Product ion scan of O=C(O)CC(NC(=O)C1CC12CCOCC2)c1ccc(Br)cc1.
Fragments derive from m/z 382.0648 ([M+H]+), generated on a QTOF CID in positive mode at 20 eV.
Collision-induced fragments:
• pic 77.0389 intensité 6 "C6H5+"
• pic 91.0555 intensité 9 "C7H7+"
• pic 93.0702 intensité 59 "C7H9+"
• pic 121.0654 intensité 3 "C8H9O+"
• pic 139.0760 intensité 100 "C8H11O2+"
• pic 156.1027 intensité 39 "C8H14NO2+"
• pic 183.9769 intensité 9 "C7H7BrN+"
• pic 184.9608 intensité 16
• pic 208.9609 intensité 4 "C9H6BrO+"
• pic 225.9869 intensité 6 "C9H9BrNO+"
• pic 226.9697 intensité 16 "C9H8BrO2+"
• pic 243.9974 intensité 19 "C9H11BrNO2+"
• pic 322.0438 intensité 14 "C15H17BrNO2+"
• pic 364.0540 intensité 7 "C17H19BrNO3+"
• pic 382.0650 intensité 45 "C17H21BrNO4+"
Ion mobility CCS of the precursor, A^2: 180.0
